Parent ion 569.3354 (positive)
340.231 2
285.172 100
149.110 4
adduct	[2M+H]+
formula	C16H20N4O
fragments	285.172 C16H21N4O+
instrument	Bruker timsTOF Pro 2
collision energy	40 eV
ccs	231.2
